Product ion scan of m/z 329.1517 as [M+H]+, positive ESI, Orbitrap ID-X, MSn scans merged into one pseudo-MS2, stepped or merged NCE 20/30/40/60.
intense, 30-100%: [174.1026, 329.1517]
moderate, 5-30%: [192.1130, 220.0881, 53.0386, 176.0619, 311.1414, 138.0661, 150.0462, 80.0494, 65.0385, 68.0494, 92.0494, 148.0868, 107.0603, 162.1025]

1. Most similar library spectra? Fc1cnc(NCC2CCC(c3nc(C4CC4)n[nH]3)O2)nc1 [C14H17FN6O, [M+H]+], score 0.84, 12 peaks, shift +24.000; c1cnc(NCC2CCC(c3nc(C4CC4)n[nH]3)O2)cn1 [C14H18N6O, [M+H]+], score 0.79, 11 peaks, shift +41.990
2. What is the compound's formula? C16H17FN6O
3. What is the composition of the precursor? C16H18FN6O+
4. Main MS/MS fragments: 311.1414 C16H16FN6+; 220.0881 C11H11FN3O+; 192.1130 C10H14N3O+; 176.0619 C9H7FN3+; 174.1026 C10H12N3+; 150.0462 C7H5FN3+; 138.0661 C6H8N3O+; 53.0386 C4H5+
5. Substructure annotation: nitrile, pyridine, aryl fluoride
6. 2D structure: n1[nH]c(C2CCC(CNc3ncc(C#N)cc3F)O2)nc1C1CC1
7. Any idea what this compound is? 6-({[(2R,5S)-5-(3-cyclopropyl-1H-1,2,4-triazol-5-yl)oxolan-2-yl]methyl}amino)-5-fluoropyridine-3-carbonitrile
